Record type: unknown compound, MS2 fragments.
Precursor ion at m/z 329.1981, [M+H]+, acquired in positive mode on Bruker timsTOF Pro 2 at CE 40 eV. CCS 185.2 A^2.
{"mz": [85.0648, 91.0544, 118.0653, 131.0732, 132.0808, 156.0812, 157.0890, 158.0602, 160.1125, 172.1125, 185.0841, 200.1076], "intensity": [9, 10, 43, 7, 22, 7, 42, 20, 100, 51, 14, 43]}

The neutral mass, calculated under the [M+H]+ assumption, is 329.1981 - 1.0073 = 328.1908 Da.
Within 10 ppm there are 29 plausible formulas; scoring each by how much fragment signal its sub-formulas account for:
C18H24N4O2 +2.7 ppm, 100%
C11H21FN10O +7.4 ppm, 93%
C23H24N2 -9.5 ppm, 77%
Most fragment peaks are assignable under C18H24N4O2, so it is kept (+2.7 ppm, RDBE 9).
Observed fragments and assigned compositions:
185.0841 C10H9N4+, loss of C8H16O2
91.0544 C7H7+, loss of C11H18N4O2
85.0648 C5H9O+, loss of C13H16N4O
Product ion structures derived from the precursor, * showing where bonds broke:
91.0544 *c1ccc(C)cc1
85.0648 *CC1CCCO1
Note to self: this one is Cc1ccc(-n2nnc(C(=O)NCC3CCCO3)c2C(C)C)cc1, C18H24N4O2.
